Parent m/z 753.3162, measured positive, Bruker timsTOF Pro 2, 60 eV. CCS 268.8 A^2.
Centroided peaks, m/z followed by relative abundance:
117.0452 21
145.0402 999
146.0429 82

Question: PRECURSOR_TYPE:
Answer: [2M+H]+
Question: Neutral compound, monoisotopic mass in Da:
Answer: 376.1535
Question: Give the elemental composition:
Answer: C21H20N4O3
Question: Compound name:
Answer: 5-{[1-(1H-indazole-5-carbonyl)-2,3-dihydro-1H-indol-3-yl]methyl}morpholin-3-one
Question: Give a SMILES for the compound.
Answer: O=C1COCC(CC2CN(C(=O)c3ccc4[nH]ncc4c3)c3ccccc32)N1
